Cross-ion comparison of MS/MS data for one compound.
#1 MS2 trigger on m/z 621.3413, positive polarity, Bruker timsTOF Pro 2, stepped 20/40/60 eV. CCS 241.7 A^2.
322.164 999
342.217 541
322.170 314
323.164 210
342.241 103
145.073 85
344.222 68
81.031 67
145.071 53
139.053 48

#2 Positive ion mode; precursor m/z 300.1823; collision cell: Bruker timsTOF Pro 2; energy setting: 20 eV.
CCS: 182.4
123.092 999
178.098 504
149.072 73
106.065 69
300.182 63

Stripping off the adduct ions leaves 299.1760 from 621.3413 as [2M+Na]+; 299.1750 from 300.1823 as [M+H]+.
- Top-ranked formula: C16H21N5O
- Which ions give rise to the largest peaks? from the [M+H]+ precursor, 178.098 C9H12N3O+; 149.072 C8H9N2O+; 123.092 C7H11N2+; 106.065 C7H8N+
- Any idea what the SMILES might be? Cc1cccc(CNC(=O)Nc2cnc(C(C)(C)C)nc2)n1
